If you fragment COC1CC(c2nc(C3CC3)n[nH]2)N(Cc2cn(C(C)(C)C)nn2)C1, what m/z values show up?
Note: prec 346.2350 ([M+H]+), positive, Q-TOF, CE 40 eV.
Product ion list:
110.0722:35[C5H8N3+] 121.0770:29[C7H9N2+] 136.0878:25[C7H10N3+] 149.0834:37[C7H9N4+] 153.1032:37 160.0884:27[C9H10N3+] 175.0991:24[C9H11N4+] 181.1094:43[C8H13N4O+] 190.0879:37[C9H10N4O+] 221.1408:100[C11H17N4O+] 237.1723:25[C12H21N4O+] 245.1407:39
